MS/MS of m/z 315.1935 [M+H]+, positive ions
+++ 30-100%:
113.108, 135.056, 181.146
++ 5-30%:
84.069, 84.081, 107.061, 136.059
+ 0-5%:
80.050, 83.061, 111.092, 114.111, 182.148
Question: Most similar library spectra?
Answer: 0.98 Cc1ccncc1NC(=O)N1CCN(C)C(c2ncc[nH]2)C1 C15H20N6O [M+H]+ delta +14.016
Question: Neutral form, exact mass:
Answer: 314.1855
Question: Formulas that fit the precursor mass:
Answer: C18H25F3O (+1.5 ppm), C16H22N6O (+2.3 ppm), C15H27ClN4O (-3.6 ppm), C15H26N2O5 (+6.5 ppm), C17H27FO4 (-9.9 ppm); 24 CHNOPSFCl formulas within 10 ppm
Question: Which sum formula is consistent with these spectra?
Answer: C16H22N6O
Question: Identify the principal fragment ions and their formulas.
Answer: 181.146 C9H17N4+, 135.056 C7H7N2O+, 113.108 C6H13N2+, 107.061 C6H7N2+, 84.081 C5H10N+, 84.069 C4H8N2+
Question: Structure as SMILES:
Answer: CCN1CCN(C(=O)Nc2cnccc2C)CC1c1ncc[nH]1
Question: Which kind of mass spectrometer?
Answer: Bruker timsTOF Pro 2
Question: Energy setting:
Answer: 20/40/60 eV combined
Question: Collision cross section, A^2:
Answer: 173.6
